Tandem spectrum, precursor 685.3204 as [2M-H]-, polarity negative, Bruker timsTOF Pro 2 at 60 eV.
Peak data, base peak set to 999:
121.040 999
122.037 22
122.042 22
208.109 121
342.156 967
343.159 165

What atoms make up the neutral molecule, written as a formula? C17H21N5O3
Assign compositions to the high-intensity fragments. 342.156 C17H20N5O3-, 208.109 C10H14N3O2-, 121.040 C6H5N2O-
Canonical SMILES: CC1Cc2c(nn(C)c2C(=O)N2CC(c3nccc(O)n3)C2)C(C)O1
